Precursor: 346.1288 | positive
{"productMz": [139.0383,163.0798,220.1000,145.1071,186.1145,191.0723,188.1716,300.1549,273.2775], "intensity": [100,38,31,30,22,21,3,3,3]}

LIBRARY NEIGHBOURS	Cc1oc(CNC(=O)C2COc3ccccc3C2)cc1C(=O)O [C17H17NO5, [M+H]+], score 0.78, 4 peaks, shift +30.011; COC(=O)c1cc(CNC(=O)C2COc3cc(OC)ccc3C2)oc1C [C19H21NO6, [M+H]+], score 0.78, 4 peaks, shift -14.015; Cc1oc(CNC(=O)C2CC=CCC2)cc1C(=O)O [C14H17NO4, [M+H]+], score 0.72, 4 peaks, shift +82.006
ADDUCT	[M+H]+
NEUTRAL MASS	345.1212
FORMULA	C18H19NO6
FRAGMENTS	220.1000 C12H14NO3+; 191.0723 C11H11O3+
NAME	5-{[(7-methoxy-3,4-dihydro-2H-1-benzopyran-3-yl)formamido]methyl}-2-methylfuran-3-carboxylic acid
SMILES	c1cc(OC)cc2c1CC(C(=O)NCc1cc(C(=O)O)c(C)o1)CO2
INSTRUMENT	Bruker timsTOF Pro 2
COLLISION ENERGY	20 eV
CCS	175.5
